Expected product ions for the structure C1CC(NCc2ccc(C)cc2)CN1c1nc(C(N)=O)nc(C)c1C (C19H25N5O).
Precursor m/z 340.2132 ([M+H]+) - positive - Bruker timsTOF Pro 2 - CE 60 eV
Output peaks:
77.040  190; 79.056  172; 93.045  31; 103.055  175; 105.071  999; 134.072  30; 163.099  72
Collision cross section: 183.4
